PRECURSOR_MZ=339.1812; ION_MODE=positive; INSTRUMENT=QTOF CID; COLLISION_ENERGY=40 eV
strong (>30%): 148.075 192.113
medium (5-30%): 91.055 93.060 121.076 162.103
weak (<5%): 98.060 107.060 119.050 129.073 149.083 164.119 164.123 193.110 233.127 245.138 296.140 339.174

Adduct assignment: [M+H]+. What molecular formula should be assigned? C19H22N4O2. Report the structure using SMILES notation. O=C(C1NCCOc2ccccc21)N1CCN(c2ccncc2)CC1.
